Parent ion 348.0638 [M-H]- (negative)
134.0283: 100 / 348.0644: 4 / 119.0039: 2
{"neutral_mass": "349.0708", "formula": "C13H14F3N3O3S", "fragments": "134.0283 C4H8NO2S-", "smiles": "CC(C)(NS(C)(=O)=O)c1nc(-c2cccc(C(F)(F)F)c2)no1", "instrument": "Bruker timsTOF Pro 2", "collision_energy": "20 eV", "ccs": "188.3"}
